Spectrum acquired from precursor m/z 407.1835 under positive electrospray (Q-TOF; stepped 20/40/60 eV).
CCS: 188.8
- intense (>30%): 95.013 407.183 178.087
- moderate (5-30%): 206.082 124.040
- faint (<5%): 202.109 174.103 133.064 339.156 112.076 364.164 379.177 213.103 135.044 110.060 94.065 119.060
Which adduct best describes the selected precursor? [M+H]+
Molecular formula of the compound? C21H22N6O3
Proposed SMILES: O=C(Nc1cccc(-c2nnnn2C2CC2)c1)C1CCN(C(=O)c2ccco2)CC1
